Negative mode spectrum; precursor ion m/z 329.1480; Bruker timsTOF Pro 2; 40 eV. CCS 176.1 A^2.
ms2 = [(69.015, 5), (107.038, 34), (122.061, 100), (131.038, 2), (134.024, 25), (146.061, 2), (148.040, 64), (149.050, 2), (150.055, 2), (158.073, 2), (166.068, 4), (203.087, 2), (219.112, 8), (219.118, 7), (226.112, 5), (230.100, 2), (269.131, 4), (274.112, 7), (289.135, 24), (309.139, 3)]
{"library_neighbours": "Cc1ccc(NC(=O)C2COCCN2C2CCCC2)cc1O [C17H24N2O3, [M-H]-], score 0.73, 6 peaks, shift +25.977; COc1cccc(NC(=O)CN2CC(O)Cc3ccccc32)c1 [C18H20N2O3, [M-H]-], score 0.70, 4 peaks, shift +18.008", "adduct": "[M-H]-", "formula": "C16H21F3N2O2", "groups": "amide; methoxy; tertiary amine; benzene ring; pyrrolidine; trifluoromethyl", "smiles": "COc1cccc(NC(=O)CN2CCC(C(F)(F)F)C2(C)C)c1", "name": "2-[2,2-dimethyl-3-(trifluoromethyl)pyrrolidin-1-yl]-N-(3-methoxyphenyl)acetamide"}
